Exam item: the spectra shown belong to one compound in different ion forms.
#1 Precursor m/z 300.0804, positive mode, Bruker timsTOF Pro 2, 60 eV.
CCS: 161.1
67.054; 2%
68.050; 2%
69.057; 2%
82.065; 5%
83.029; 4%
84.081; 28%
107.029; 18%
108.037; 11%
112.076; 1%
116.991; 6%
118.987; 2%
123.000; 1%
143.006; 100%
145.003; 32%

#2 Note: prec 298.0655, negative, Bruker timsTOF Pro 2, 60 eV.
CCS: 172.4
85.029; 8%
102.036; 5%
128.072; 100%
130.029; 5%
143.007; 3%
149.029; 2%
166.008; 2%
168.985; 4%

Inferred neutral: 299.0731 from 300.0804 as [M+H]+, 299.0728 from 298.0655 as [M-H]-
Which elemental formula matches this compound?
C14H15ClFNO3
Which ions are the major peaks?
from the [M-H]- precursor, 130.029 C8H4NO-, 128.072 C6H10NO2-, 85.029 C4H5O2-
Connectivity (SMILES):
C1(C)(C(=O)O)CCN(C(=O)Cc2c(F)cccc2Cl)C1
